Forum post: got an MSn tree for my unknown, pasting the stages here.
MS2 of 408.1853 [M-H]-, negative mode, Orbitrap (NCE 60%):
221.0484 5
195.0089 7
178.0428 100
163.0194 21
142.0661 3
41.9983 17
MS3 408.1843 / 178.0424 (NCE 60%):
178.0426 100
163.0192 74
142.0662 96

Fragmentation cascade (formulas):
C24H27ClN3O-, minus C14H18N2O gives C10H9ClN-
What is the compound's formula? C24H28ClN3O
Class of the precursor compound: Piperidines / Phenylpiperidines
Identify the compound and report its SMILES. c12cc(Cl)ccc1[nH]c(C(=O)NCCc1ccc(N3CCCCC3)cc1)c2CC
